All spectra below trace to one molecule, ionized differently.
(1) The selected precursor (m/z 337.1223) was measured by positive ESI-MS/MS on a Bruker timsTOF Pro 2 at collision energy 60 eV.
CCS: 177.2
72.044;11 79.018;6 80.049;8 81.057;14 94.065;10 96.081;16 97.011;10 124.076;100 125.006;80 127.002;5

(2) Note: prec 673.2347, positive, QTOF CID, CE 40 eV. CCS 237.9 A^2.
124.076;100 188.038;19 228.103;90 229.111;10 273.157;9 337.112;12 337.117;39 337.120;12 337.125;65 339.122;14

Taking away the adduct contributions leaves 336.1150 from 337.1223 as [M+H]+; 336.1137 from 673.2347 as [2M+H]+.
{"formula": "C16H20N2O4S", "fragments": "from the [M+H]+ precursor, 124.076 C7H10NO+; 96.081 C6H10N+; 94.065 C6H8N+; 81.057 C5H7N+; 72.044 C3H6NO+", "smiles": "CN(C)S(=O)(=O)c1ccc(CN2CCOc3ccccc3C2)o1"}
